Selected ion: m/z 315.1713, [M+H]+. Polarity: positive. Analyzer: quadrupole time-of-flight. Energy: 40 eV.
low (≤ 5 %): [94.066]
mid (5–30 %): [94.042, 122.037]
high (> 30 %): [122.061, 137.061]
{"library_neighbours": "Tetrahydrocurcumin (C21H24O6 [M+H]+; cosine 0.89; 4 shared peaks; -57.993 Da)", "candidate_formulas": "C18H22N2O3 (+3.1 ppm), C10H27ClN6OS (-4.9 ppm), C14H26F3O2P (+5.6 ppm); 36 CHNOPSFCl formulas within 10 ppm", "formula": "C18H22N2O3", "fragments": "137.061 C8H9O2+; 122.061 C7H8NO+; 122.037 C7H6O2+; 94.042 C6H6O+", "smiles": "COc1cc(CN(C(=O)c2[nH]c(C)cc2C)C2CC2)ccc1O"}
